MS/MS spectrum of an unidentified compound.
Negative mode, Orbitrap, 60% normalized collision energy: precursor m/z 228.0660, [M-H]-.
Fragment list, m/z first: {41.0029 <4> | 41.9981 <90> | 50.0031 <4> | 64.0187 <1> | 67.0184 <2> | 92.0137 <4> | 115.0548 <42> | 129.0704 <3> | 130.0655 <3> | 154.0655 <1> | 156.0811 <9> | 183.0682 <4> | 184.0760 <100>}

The [M-H]- assignment implies a neutral mass of 228.0660 + 1.0073 = 229.0733 Da.
5 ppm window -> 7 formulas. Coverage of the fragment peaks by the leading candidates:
C13H11NO3 -2.7 ppm, 100%
C5H13ClFN5O2 -3.9 ppm, 92%
C6H8FN7O2 +4.0 ppm, 57%
The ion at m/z 156.0811 discriminates the candidates: C13H11NO3 gives C11H10N-, while C5H13ClFN5O2 offers no subformula.
Formula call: C13H11NO3 | -2.7 ppm | RDBE 9
Diagnostic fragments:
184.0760 C12H10NO-, loss of carbon dioxide (CO2)
183.0682 C12H9NO-, loss of CHO2
156.0811 C11H10N-, loss of C2O3
92.0137 C5H2NO-, loss of C8H8O2
41.9981 CNO-, loss of C12H10O2; cyanate
Which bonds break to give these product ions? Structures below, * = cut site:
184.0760 *c1ccc(-c2cccc(C)c2)[nH]c1=O
183.0682 *c1ccc(-c2cccc(C)c2)[nH]c1=O
92.0137 *c1ccc(*)c(=O)[nH]1
Formula C13H11NO3 - structure Cc1cccc(-c2ccc(C(=O)O)c(=O)[nH]2)c1.
